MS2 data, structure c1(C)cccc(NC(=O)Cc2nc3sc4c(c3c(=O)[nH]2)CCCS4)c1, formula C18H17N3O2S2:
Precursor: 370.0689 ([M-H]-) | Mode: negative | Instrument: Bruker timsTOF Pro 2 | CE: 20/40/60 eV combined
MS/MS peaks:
W, ≤ 5 % at m/z 140.9705	160.0221.
M, 5–30 % at m/z 203.0288 [C10H7N2OS-]	370.0696 [C18H16N3O2S2-].
S, > 30 % at m/z 168.9662	208.9853 [C8H5N2OS2-]	237.0165 [C10H9N2OS2-].
